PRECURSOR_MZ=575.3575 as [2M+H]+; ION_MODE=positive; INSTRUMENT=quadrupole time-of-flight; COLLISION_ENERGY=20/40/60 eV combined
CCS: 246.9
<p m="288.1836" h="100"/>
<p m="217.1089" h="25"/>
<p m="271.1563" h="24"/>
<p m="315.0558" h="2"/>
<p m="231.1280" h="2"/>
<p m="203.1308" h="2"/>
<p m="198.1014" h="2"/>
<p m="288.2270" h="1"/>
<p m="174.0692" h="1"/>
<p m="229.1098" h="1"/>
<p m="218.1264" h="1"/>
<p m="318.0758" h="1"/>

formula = C15H21N5O
smiles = Cc1cc(C(=O)N2CCNC(C)(C)C2)c2cnn(C)c2n1
